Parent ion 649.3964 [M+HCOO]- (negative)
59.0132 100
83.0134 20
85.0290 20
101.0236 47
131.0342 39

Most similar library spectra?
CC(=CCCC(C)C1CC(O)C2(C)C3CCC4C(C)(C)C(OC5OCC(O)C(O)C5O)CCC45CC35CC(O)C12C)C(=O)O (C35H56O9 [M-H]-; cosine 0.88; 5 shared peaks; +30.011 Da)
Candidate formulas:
C28H56N6O6S (0.0 ppm), C31H53ClN8O2 (+0.3 ppm), C35H56O8 (+1.1 ppm), C24H55F3N10S2 (-3.8 ppm); 99 CHNOPSFCl formulas within 5 ppm
Empirical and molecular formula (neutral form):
C35H56O8
What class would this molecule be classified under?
Lipids and lipid-like molecules > Prenol lipids
Natural-product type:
Terpenoids; Triterpenoids
Name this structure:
ziyuglycoside II
2D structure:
CC1CCC2(C(=O)O)CCC3(C)C(=CCC4C5(C)CCC(OC6OCC(O)C(O)C6O)C(C)(C)C5CCC43C)C2C1(C)O
In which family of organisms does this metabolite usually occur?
Rosaceae
MS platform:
Orbitrap ID-X
CE:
NCE 60%
